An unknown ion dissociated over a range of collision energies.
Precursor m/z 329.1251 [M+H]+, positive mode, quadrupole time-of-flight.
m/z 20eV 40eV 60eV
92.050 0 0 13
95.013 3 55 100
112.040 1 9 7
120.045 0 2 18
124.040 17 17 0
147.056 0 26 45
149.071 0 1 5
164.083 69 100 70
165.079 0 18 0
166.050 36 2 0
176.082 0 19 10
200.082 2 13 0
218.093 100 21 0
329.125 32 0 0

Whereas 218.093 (C11H12N3O2+) is the most intense fragment under gentle conditions, 95.013 (C5H3O2+) prevails under harsh ones.
fragments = 218.093 C11H12N3O2+, 200.082 C11H10N3O+, 176.082 C9H10N3O+, 166.050 C8H8NO3+, 164.083 C8H10N3O+, 147.056 C8H7N2O+, 124.040 C6H6NO2+, 120.045 C7H6NO+
formula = C16H16N4O4
smiles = c1(C)oc2ncnc(NC(=O)CCNC(=O)c3ccco3)c2c1C
name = N-{5,6-dimethylfuro[2,3-d]pyrimidin-4-yl}-3-[(furan-2-yl)formamido]propanamide
